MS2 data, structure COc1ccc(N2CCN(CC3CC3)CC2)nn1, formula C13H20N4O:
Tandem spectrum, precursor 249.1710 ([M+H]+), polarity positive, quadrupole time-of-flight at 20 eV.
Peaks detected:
high, 30-100% at m/z 152.0825 249.1715.
mid, 5-30% at m/z 178.0980 195.1246.
low, 0-5% at m/z 124.1127.
